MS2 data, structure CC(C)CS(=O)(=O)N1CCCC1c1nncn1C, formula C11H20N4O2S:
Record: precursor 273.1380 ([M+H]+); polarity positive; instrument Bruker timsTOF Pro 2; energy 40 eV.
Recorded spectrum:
{68.051, 3} [C4H6N+] | {70.066, 100} [C4H8N+] | {84.056, 61} [C3H6N3+] | {110.072, 4} [C5H8N3+] | {123.080, 2} | {124.087, 3} [C6H10N3+] | {136.088, 5} [C7H10N3+] | {190.090, 8} [C8H16NO2S+]
CCS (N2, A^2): 160.7
